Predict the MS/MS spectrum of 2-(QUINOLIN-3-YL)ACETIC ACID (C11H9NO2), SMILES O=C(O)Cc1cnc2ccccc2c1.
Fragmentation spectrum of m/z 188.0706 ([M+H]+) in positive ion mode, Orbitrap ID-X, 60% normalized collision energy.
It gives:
188.0704 / 2 = C11H10NO2+, 170.0597 / 5 = C11H8NO+, 160.0754 / 3 = C10H10NO+, 143.0726 / 100 = C10H9N+, 142.0649 / 18 = C10H8N+, 130.0648 / 2 = C9H8N+, 117.0570 / 6, 116.0617 / 6, 115.0539 / 17
